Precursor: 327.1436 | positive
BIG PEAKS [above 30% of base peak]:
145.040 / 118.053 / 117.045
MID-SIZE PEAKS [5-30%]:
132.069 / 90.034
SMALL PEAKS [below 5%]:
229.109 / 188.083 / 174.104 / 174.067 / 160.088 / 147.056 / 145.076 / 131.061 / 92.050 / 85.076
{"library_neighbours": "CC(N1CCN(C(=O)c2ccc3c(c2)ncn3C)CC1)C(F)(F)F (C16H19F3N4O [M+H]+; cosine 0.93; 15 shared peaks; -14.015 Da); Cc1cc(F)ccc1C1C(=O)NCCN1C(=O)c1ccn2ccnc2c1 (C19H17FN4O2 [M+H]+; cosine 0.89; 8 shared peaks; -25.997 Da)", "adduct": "[M+H]+", "candidate_formulas": "C16H22O7 (-0.7 ppm), C11H23ClN4O5 (+1.9 ppm), C15H17F3N4O (+2.7 ppm), C20H22O2S (+7.0 ppm); 47 CHNOPSFCl formulas within 10 ppm", "formula": "C15H17F3N4O", "groups": "amide; tertiary amine; benzene ring; piperazine; imidazole; trifluoromethyl", "smiles": "CC(N1CCN(C(=O)c2ccc3[nH]cnc3c2)CC1)C(F)(F)F", "instrument": "Bruker timsTOF Pro 2", "collision_energy": "60 eV", "ccs": "184.2"}
